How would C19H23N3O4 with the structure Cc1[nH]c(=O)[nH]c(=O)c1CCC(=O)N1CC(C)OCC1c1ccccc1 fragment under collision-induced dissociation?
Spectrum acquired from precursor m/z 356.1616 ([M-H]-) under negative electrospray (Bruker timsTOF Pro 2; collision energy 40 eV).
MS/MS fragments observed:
82.030 = 2 C4H4NO-, 91.055 = 8 C7H7-, 117.034 = 19 C8H5O-, 119.049 = 4 C8H7O-, 125.035 = 100 C5H5N2O2-, 130.066 = 6 C9H8N-, 132.082 = 55 C9H10N-, 137.035 = 24 C6H5N2O2-, 138.043 = 9 C6H6N2O2-, 160.077 = 4 C10H10NO-, 179.046 = 7 C8H7N2O3-, 356.164 = 25 C19H22N3O4-
